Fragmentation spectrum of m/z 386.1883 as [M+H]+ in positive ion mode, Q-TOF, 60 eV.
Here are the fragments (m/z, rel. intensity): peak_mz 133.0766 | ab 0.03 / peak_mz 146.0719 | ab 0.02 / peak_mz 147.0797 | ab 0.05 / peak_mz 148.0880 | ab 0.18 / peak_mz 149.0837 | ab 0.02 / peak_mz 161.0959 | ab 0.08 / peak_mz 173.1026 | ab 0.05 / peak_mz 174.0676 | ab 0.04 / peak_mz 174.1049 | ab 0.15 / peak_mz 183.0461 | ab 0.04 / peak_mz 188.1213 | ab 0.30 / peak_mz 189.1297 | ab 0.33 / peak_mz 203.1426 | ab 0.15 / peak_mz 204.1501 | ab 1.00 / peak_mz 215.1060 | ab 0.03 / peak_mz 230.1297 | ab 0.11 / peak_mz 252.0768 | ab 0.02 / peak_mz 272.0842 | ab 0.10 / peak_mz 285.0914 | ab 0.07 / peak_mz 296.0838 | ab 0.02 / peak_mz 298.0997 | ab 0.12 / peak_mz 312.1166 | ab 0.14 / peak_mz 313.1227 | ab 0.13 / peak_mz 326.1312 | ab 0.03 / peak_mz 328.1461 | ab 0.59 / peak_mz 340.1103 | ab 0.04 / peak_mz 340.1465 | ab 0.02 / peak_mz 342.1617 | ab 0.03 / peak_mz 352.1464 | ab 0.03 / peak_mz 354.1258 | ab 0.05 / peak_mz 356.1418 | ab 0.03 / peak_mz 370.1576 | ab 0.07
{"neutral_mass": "385.1802", "formula": "C21H24FN3O3", "smiles": "COc1ccc(F)c(C(=O)Nc2ccc3c(c2)nc(C(C)(C)C)n3C)c1OC"}
